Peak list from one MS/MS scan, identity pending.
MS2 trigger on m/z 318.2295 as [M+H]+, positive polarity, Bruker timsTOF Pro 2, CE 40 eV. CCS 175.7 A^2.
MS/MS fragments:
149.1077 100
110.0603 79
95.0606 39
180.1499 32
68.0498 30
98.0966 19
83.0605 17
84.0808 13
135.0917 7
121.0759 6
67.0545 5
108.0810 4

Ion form [M+H]+; neutral M computed as 318.2295 - 1.0073 = 317.2222.
At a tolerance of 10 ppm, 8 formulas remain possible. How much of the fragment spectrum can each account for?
C14H28FN5O2 -1.5 ppm, 68%
C17H27N5O +2.1 ppm, 100%
C15H32N3O2P -3.1 ppm, 68%
C14H31N5OS -8.5 ppm, 68%
Formula C17H27N5O matches the most product ion signal (+2.1 ppm, 7 rings plus double bonds).
Fragments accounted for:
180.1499 C10H18N3+, loss of C7H10N2O
149.1077 C9H13N2+, loss of C8H15N3O
110.0603 C6H8NO+, loss of C11H20N4
95.0606 C5H7N2+, loss of C12H21N3O
68.0498 C4H6N+, loss of C13H22N4O
Candidate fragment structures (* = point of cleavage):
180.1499 *C1CCCN(C)C1c1ccnn1C
110.0603 *Cc1c(C)noc1C
95.0606 *C(*)c1ccnn1C
68.0498 *CCCN(*)C
All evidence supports C17H27N5O with the connectivity Cc1noc(C)c1CNCC1CCCN(C)C1c1ccnn1C.
